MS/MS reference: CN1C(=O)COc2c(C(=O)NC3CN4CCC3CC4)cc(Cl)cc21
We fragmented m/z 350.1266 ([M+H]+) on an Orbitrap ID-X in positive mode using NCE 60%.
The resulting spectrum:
strong (30-100%): [81.0696 [C6H9+], 82.0648 [C5H8N+], 110.0962 [C7H12N+], 224.0113 [C10H7ClNO3+]]
medium (5-30%): [55.0540 [C4H7+], 56.0493 [C3H6N+], 68.0492 [C4H6N+], 79.0539 [C6H7+]]
